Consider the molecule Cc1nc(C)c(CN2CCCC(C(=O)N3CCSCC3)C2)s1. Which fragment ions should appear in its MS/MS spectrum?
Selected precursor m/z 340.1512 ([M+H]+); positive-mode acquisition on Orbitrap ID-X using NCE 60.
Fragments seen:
strong (>30%): 126.0368
medium (5-30%): 84.0804 85.0103 112.0754
weak (<5%): 44.9792 104.0525 215.1213
